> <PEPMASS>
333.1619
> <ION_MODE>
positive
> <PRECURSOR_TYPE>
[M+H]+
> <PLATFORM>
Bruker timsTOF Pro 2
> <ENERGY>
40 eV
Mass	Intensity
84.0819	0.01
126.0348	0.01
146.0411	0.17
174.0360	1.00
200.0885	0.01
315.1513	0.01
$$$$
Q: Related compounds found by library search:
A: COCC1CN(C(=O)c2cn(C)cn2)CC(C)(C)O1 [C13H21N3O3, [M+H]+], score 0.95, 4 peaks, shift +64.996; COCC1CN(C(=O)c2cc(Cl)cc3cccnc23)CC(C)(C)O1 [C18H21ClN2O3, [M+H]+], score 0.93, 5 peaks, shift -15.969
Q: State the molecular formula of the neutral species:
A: C18H21FN2O3
Q: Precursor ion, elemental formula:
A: C18H22FN2O3+
Q: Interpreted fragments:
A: 174.0360 C10H5FNO+, 146.0411 C9H5FN+
Q: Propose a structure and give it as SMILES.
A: COCC1CN(C(=O)c2cc(F)cc3cccnc23)CC(C)(C)O1
